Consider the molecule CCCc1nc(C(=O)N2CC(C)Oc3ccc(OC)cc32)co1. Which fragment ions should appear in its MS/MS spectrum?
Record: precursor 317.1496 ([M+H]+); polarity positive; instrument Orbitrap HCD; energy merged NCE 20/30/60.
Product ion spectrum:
[55.0540, 25]
[67.0413, 3] (C4H5N+)
[80.0491, 5] (C5H6N+)
[82.0648, 2] (C5H8N+)
[110.0597, 23] (C6H8NO+)
[150.0546, 8] (C8H8NO2+)
[156.0654, 100]
[179.0942, 7] (C10H13NO2+)
[206.0813, 5] (C11H12NO3+)
[247.1078, 2] (C13H15N2O3+)
[317.1497, 29] (C17H21N2O4+)
